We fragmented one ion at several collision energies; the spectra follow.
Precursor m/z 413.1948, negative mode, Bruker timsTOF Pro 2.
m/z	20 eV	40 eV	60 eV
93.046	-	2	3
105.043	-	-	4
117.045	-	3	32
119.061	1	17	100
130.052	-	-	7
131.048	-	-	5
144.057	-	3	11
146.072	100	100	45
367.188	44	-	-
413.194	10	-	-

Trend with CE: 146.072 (C8H8N3-) dominant early, 119.061 (C7H7N2-) dominant late.
Adduct	[M+HCOO]-
Formula	C19H24N6O2
Smiles	c1cc(CNC(=O)NC2CCOC2c2cnn(C(C)C)c2)cn2cncc12
Name	rac-1-({imidazo[1,5-a]pyridin-6-yl}methyl)-3-[(2R,3S)-2-[1-(propan-2-yl)-1H-pyrazol-4-yl]oxolan-3-yl]urea
